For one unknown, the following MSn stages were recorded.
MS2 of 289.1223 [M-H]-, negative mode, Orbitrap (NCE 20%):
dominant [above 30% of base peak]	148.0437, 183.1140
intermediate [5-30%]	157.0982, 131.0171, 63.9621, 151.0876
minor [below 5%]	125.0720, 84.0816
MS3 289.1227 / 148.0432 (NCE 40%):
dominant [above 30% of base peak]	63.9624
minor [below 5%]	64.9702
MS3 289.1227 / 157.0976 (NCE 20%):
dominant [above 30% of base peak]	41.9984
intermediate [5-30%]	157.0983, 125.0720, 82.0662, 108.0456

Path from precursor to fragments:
C12H21N2O4S-, minus C7H11NO2 gives C5H10NO2S-
C12H21N2O4S-, minus C5H8O2S gives C7H13N2O2-
What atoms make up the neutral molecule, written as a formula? C12H22N2O4S. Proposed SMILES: COC1(CNC(=O)N2CCS(=O)(=O)CC2C)CCC1.
